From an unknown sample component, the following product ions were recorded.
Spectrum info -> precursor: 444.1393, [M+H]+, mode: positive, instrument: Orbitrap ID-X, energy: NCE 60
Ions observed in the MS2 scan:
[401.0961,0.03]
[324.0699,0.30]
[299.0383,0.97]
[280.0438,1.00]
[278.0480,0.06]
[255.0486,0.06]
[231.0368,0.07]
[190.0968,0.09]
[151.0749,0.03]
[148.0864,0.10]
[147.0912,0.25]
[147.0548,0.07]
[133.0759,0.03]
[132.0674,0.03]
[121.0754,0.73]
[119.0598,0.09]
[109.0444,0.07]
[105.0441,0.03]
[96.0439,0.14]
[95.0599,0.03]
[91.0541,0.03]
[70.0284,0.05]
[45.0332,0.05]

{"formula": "C20H16F3N7O2", "smiles": "O=C(c1nc2nc(-c3ccco3)cc(C(F)(F)F)n2n1)N1CCN(c2ccccn2)CC1", "name": "1-[5-(FURAN-2-YL)-7-(TRIFLUOROMETHYL)-[1,2,4]TRIAZOLO[1,5-A]PYRIMIDINE-2-CARBONYL]-4-(PYRIDIN-2-YL)PIPERAZINE"}
